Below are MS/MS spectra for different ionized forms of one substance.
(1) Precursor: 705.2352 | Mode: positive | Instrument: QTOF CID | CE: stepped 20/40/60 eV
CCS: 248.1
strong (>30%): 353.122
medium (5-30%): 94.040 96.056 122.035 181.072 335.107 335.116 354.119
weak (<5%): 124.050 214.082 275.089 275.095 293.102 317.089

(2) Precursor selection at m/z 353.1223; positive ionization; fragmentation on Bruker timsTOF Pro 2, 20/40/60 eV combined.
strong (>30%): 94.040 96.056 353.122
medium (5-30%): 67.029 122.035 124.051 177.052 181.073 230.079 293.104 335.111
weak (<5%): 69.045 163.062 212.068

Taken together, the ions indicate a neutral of 352.1140 from 705.2352 as [2M+H]+; 352.1150 from 353.1223 as [M+H]+.
Molecular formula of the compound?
C16H15F3N4O2
Determine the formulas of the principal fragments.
from the [M+H]+ precursor, 293.104 C16H13N4O2+, 181.073 C7H9N4O2+, 122.035 C5H4N3O+, 96.056 C4H6N3+, 94.040 C4H4N3+
Elucidated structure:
Nc1nccnc1C(=O)N1CC(O)CC1c1cccc(C(F)(F)F)c1
